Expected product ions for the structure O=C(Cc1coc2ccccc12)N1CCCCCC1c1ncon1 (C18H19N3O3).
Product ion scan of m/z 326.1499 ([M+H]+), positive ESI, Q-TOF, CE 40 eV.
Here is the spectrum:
77.0391:2 96.0812:2 98.0970:100 103.0546:6 131.0495:76 168.1135:5
Collision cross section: 174.7
